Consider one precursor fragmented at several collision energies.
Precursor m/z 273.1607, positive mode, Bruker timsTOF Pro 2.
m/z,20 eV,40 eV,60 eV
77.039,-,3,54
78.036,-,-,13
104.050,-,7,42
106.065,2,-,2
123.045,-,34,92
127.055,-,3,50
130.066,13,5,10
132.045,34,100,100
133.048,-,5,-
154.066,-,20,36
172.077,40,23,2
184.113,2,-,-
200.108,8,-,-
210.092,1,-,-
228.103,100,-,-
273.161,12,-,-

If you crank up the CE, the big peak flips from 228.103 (C14H14NO2+) to 132.045 (C8H6NO+).
adduct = [M+H]+
formula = C16H20N2O2
smiles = CCNCc1ccccc1NC(=O)c1ccc(CC)o1
